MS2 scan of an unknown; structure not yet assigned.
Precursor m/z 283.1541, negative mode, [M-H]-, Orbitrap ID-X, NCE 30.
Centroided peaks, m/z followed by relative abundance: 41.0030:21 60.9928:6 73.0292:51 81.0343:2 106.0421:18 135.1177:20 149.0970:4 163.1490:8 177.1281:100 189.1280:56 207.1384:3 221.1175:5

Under [M-H]-, neutral M equals 283.1541 + 1.0073 = 284.1614 Da.
Got 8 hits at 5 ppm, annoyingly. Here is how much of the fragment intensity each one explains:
C9H25N4O4P +0.1 ppm, 99%
C16H25FOS +1.3 ppm, 78%
C8H21FN6O4 +1.9 ppm, 99%
C15H24O5 -3.5 ppm, 100%
On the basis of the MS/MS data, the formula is C15H24O5 (-3.5 ppm; 4 rings and double bonds).
Key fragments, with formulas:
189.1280 C13H17O-, loss of C2H6O4
177.1281 C12H17O-, loss of C3H6O4
163.1490 C12H19-, loss of C3H4O5
135.1177 C10H15-, loss of C5H8O5
106.0421 C7H6O-, loss of C8H17O4
73.0292 C3H5O2-, loss of C12H18O3
41.0030 C2HO-, loss of C13H22O4
Fragments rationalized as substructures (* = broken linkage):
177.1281 *CCC(C=CC=CCCC)C(*)CO
135.1177 *CCC(*)C=CC=CCCC
73.0292 *CC(=O)OC
Structure: CCCC=CC=CC(CCC(=O)OC)C(CO)C(=O)O (C15H24O5).
